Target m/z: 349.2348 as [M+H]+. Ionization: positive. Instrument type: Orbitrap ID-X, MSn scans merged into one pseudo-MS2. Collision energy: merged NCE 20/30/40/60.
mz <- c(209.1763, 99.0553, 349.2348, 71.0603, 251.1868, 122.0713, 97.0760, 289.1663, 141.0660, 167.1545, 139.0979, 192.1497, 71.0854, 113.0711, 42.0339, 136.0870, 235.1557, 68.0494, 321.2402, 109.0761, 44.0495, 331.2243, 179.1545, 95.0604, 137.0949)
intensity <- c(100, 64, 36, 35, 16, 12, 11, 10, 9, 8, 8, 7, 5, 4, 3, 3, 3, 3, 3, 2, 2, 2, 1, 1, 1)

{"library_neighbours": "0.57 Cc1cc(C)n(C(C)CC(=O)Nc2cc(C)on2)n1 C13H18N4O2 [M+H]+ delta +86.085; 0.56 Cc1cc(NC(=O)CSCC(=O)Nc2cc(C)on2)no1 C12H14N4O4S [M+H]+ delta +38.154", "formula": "C17H28N6O2", "groups": "amide; lactam; secondary amine; piperazine; pyrazole", "smiles": "CCCCCn1nc(C)c(C=NNC(=O)CC2NCCNC2=O)c1C"}
